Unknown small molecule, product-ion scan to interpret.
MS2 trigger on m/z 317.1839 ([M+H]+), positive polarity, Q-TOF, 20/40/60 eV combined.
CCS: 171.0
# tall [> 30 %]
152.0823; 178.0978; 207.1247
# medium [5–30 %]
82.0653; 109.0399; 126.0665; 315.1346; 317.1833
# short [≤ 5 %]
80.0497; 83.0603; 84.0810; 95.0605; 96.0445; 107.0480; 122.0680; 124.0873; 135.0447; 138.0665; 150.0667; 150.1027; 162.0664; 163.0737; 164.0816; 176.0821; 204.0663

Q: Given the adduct [M+H]+, what is the neutral mass? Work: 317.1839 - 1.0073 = 316.1766 Da.
24 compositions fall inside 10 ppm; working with C14H20N8O (+1.9 ppm; RDBE 9).
Fragment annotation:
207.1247 C10H15N4O+, loss of C4H6N4
178.0978 C9H12N3O+, loss of C5H9N5
152.0823 C7H10N3O+, loss of C7H11N5
138.0665 C6H8N3O+, loss of C8H13N5
126.0665 C5H8N3O+, loss of C9H13N5
109.0399 C5H5N2O+, loss of C9H16N6
82.0653 C5H8N+, loss of C9H13N7O
The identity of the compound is COc1ccnc(N2CCN(Cc3nnnn3C3CC3)CC2)n1, formula C14H20N8O.
